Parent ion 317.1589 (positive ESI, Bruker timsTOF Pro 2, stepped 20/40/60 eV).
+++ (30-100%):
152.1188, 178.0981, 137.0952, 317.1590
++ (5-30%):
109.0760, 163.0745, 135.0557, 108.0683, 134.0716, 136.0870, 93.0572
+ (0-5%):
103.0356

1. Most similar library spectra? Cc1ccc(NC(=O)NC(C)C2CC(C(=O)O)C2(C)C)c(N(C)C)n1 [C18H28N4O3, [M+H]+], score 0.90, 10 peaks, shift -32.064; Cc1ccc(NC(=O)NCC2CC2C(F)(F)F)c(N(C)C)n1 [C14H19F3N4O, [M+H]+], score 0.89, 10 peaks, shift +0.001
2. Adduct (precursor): [M+H]+
3. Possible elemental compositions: C13H26F2O4S (-1.1 ppm), C14H19F3N4O (+1.7 ppm), C16H25FO3S (+2.5 ppm), C13H23F3O5 (+5.9 ppm), C14H25ClN4S (+8.8 ppm); 38 CHNOPSFCl formulas within 10 ppm
4. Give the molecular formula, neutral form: C14H19F3N4O
5. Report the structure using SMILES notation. Cc1ccc(NC(=O)NC2(C(F)(F)F)CCC2)c(N(C)C)n1
